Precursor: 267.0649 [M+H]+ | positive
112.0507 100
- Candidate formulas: C8H14N2O6S (+1.4 ppm), C11H11ClN4O2 (+2.1 ppm), C9H7FN6O3 (+4.7 ppm), C9H7F5N4 (-5.5 ppm); 38 CHNOPSFCl formulas within 10 ppm
- Molecular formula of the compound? C11H11ClN4O2
- What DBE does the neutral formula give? 8
- Resolved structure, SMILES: Cn1ncn(CC(=O)Nc2ccccc2Cl)c1=O
- Name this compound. N-(2-chlorophenyl)-2-(1-methyl-5-oxo-4,5-dihydro-1H-1,2,4-triazol-4-yl)acetamide
- MS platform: Bruker timsTOF Pro 2
- Energy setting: 40 eV
- CCS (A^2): 155.4
